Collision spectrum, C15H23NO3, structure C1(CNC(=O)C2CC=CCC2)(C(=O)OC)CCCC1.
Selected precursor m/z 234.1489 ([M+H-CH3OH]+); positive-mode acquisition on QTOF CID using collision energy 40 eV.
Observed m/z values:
	77.039 [5] = C6H5+
	79.054 [39] = C6H7+
	81.070 [100] = C6H9+
	93.070 [3] = C7H9+
	95.085 [2] = C7H11+
	98.097 [20] = C6H12N+
	126.092 [3] = C7H12NO+
CCS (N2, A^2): 152.7
